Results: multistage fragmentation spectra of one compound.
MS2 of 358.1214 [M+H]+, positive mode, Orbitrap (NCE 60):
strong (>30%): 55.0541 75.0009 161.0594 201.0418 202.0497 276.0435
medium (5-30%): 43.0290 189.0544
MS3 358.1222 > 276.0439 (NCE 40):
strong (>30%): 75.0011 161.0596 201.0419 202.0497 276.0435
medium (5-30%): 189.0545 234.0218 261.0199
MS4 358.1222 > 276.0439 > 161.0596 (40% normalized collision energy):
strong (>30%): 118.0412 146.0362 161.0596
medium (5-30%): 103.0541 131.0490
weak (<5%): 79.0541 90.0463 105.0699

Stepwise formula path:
C18H20N3O3S+ -(C6H10)-> C12H10N3O3S+
Formula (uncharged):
C18H19N3O3S
Write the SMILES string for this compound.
c1cc2oc(=O)c(-c3nnc(NC4CCCCC4)s3)cc2cc1OC
